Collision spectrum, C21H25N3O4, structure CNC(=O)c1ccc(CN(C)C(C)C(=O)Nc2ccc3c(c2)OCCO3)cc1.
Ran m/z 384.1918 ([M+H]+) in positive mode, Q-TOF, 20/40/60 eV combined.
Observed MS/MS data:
strong (>30%): 205.134 [C12H17N2O+] 120.081 [C8H10N+] 148.076 [C9H10NO+]
medium (5-30%): 384.192 [C21H26N3O4+]
weak (<5%): 118.042 107.050 [C7H7O+] 164.071 [C9H10NO2+] 91.054 [C7H7+]
Ion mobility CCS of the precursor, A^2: 200.7
